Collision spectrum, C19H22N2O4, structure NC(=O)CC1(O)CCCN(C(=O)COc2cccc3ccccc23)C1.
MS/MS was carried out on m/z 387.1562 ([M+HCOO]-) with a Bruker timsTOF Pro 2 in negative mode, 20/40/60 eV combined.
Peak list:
143.050 (100.0%) <C10H7O->
282.114 (47.6%) <C17H16NO3->
341.151 (17.8%) <C19H21N2O4->
